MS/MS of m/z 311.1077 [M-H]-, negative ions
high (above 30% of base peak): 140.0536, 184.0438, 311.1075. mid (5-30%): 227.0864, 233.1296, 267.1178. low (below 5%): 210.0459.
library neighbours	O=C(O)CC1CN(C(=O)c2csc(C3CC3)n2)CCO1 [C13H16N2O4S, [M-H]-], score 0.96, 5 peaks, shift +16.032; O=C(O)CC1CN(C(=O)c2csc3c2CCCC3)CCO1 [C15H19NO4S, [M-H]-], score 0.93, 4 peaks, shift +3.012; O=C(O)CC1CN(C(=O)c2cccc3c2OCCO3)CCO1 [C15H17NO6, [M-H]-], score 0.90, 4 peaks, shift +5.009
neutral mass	312.1144
candidate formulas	C14H20N2O4S (+1.9 ppm), C12H17FN6OS (-6.0 ppm), C18H12N6 (+8.4 ppm); 50 CHNOPSFCl formulas within 10 ppm
formula	C14H20N2O4S
groups	carboxylic acid, amide, morpholine, thiazole
smiles	CC(C)Cc1nc(C(=O)N2CCOC(CC(=O)O)C2)cs1
instrument	Bruker timsTOF Pro 2
collision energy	20 eV
ccs	174.8
